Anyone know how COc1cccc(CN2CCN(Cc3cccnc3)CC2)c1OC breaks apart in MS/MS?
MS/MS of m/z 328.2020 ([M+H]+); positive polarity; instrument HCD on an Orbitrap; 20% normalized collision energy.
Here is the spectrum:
| m/z | rel. int. | ion |
|---|---|---|
| 136.0517 | 15 |  |
| 151.0751 | 91 |  |
| 176.1183 | 5 | C10H14N3+ |
| 199.0876 | 2 | C12H11N2O+ |
| 244.1329 | 10 |  |
| 283.1451 | 21 | C17H19N2O2+ |
| 328.2016 | 100 | C19H26N3O2+ |
